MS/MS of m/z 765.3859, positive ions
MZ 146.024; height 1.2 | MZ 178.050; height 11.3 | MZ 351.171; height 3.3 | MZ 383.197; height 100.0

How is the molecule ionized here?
[2M+H]+
Formula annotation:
C22H26N2O4
Output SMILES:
COC(=O)Nc1cccc(C(=O)N2CCC(Cc3ccc(OC)cc3)CC2)c1
Instrument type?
Bruker timsTOF Pro 2
Which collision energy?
20/40/60 eV combined
CCS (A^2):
258.0
